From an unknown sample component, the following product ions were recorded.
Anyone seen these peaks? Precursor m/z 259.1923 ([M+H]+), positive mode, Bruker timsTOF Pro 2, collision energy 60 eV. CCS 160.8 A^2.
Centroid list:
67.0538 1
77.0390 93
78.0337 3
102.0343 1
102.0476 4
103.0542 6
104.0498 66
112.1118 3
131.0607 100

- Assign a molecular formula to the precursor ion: C15H23N4+
- Peak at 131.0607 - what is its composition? C8H7N2+
- The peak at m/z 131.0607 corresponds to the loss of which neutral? C7H16N2
- So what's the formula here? C15H22N4
- Total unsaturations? 7
- Structure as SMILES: NC1CCCCCN(Cc2n[nH]c3ccccc23)C1
